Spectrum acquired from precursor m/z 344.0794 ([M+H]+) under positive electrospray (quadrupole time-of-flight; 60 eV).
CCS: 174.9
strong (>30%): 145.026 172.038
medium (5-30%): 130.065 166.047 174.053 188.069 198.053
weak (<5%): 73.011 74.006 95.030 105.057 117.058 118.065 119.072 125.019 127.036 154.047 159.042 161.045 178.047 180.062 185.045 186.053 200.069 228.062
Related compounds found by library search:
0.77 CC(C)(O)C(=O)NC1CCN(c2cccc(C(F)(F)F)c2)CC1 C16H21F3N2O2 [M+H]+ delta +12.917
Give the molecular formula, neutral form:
C13H12F3N5OS
Sum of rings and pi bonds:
9
Structure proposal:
Cn1nnnc1SC1CCN(c2ccc(C(F)(F)F)cc2)C1=O
